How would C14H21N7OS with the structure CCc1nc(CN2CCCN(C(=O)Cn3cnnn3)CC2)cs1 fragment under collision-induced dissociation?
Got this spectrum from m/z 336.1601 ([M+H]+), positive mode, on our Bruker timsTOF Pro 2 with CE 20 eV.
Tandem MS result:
126.038	100 C6H8NS+
140.082	11
166.098	12
169.080	8 C8H13N2S+
224.122	37 C11H18N3S+
308.154	95
310.153	9
336.160	29 C14H22N7OS+
Collision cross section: 169.5
